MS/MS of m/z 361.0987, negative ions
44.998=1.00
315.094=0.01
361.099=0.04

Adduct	[M+HCOO]-
Formula	C14H21ClN2O2S
Precursor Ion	C15H22ClN2O4S-
Smiles	CC1(C)CC(NC(=O)NCCc2ccc(Cl)s2)CCO1
Instrument	Orbitrap ID-X
Collision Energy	NCE 15
